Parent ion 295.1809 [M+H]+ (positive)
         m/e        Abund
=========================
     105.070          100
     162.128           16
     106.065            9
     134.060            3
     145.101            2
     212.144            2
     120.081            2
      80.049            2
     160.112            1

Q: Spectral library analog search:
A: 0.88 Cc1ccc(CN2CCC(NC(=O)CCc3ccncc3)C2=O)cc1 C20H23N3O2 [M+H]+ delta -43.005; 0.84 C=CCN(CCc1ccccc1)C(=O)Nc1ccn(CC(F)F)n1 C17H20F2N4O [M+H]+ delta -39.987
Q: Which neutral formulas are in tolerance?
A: C19H22N2O (+1.4 ppm), C11H26N4O3S (+3.6 ppm), C9H23FN8S (-4.8 ppm), C18H27ClO (-4.8 ppm); 8 CHNOPSFCl formulas within 5 ppm
Q: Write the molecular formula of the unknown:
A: C19H22N2O
Q: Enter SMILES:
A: c1c[nH]c(C(=O)N(Cc2ccccc2C)C2CC2)c1C1CC1
Q: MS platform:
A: Orbitrap ID-X
Q: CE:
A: 30% (normalized)
